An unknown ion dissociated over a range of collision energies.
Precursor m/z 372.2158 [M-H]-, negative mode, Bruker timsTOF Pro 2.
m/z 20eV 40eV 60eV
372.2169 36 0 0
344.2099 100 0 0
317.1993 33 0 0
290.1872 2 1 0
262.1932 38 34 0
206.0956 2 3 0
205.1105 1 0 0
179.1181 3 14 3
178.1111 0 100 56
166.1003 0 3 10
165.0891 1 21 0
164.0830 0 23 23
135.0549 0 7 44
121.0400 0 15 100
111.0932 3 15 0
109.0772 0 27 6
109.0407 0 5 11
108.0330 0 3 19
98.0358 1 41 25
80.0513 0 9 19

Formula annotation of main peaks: 262.1932 C15H24N3O-; 178.1111 C8H12N5-; 164.0830 C8H10N3O-; 135.0549 C7H7N2O-; 121.0400 C6H5N2O-; 111.0932 C6H11N2-; 109.0772 C6H9N2-; 109.0407 C5H5N2O-
Molecular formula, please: C18H27N7O2
Can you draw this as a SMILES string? c1(C2CCCCCC2)noc(CC2CCCN(C(=O)Cn3cnnn3)C2)n1
